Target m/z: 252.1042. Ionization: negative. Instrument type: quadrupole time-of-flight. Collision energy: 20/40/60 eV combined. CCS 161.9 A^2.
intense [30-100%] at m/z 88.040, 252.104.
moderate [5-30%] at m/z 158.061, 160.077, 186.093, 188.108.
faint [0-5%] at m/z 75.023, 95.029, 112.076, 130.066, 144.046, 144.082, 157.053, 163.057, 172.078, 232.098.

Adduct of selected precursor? [M-H]-. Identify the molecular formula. C13H16FNO3. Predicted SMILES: CC(Cc1ccccc1F)C(=O)NC(C)C(=O)O.
